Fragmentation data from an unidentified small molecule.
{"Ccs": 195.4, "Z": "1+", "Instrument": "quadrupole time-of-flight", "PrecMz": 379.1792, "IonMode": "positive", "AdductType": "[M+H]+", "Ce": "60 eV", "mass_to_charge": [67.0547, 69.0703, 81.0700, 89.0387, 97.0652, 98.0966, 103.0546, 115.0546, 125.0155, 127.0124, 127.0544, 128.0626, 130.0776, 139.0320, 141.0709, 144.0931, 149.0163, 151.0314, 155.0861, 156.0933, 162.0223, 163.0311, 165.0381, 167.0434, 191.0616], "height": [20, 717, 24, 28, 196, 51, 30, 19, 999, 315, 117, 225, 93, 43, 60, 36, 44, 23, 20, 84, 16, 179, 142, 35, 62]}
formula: C20H27ClN2O3
groups: amide; benzene ring; aryl chloride
smiles: O=C(CNC(=O)C1CCCC1)NCC1(c2ccc(Cl)cc2)CCOCC1
name: N-{[4-(4-chlorophenyl)oxan-4-yl]methyl}-2-(cyclopentylformamido)acetamide
